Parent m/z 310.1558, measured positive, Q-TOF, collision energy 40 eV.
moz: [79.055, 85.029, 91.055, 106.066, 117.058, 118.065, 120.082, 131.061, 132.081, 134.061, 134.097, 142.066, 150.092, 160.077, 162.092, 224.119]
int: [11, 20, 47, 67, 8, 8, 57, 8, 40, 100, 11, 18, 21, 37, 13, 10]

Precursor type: [M+H]+
Formula: C18H19N3O2
Structural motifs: amide; methoxy; benzene ring; imidazole
State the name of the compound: N-{3-[(1H-1,3-benzodiazol-1-yl)methyl]phenyl}-3-methoxypropanamide
Tentative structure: COCCC(=O)Nc1cccc(Cn2cnc3ccccc32)c1
